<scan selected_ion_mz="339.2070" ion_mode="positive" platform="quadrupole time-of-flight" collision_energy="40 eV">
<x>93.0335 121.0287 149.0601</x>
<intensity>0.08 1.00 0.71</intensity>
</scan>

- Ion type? [M+H]+
- Which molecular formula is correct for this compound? C21H26N2O2
- Product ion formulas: 149.0601 C9H9O2+; 121.0287 C7H5O2+; 93.0335 C6H5O+
- Name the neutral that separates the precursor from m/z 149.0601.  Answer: C12H18N2
- Rings/DBs: 10
- Best-matching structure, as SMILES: CCOc1ccc(C(=O)N2CCN(CCc3ccccc3)CC2)cc1
